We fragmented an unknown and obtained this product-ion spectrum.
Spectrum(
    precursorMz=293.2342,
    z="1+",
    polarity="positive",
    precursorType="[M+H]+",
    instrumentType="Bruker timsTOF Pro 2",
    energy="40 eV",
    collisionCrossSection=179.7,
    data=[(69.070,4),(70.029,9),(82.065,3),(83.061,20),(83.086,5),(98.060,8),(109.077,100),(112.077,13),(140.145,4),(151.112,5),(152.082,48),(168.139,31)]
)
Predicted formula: C16H28N4O
What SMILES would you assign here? CC(C)CC1CCCCN1C(=O)NC(C)c1cnn(C)c1
